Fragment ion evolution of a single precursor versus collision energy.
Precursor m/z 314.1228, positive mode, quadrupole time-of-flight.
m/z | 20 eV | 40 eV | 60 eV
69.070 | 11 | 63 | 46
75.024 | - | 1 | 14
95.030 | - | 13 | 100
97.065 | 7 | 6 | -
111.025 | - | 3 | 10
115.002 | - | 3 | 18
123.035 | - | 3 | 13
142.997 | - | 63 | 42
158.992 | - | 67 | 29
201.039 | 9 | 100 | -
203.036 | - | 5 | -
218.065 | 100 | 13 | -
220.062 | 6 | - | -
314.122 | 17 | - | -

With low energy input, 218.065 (C9H13FNO2S+) is the prominent product ion; with high energy input, 95.030 (C6H4F+) is.
Name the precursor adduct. [M+H]+. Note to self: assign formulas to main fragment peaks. 218.065 C9H13FNO2S+; 201.039 C9H10FO2S+; 158.992 C6H4FO2S+; 142.997 C6H4FOS+; 123.035 C3H9NO2S+; 115.002 C5H4FS+; 95.030 C6H4F+; 69.070 C5H9+. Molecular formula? C15H20FNO3S. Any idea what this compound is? N-[3-(2-fluorobenzenesulfonyl)propyl]cyclopentanecarboxamide. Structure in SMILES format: O=C(NCCCS(=O)(=O)c1ccccc1F)C1CCCC1.
